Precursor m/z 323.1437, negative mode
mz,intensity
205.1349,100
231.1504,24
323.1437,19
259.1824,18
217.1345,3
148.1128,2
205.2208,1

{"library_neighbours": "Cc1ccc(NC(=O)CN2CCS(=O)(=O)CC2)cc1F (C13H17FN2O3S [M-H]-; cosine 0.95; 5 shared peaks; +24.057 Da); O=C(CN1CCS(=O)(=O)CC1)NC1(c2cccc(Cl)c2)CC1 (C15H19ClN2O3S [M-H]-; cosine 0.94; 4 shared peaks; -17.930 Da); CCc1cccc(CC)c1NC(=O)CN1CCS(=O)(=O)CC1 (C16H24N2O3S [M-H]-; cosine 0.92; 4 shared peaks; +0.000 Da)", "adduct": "[M-H]-", "formula": "C16H24N2O3S", "fragments": "259.1824 C16H23N2O-, 231.1504 C14H19N2O-, 205.1349 C12H17N2O-", "smiles": "c1(NC(=O)CN2CCS(=O)(=O)CC2)ccc(CCCC)cc1", "instrument": "Bruker timsTOF Pro 2", "collision_energy": "20 eV", "ccs": "185.9"}
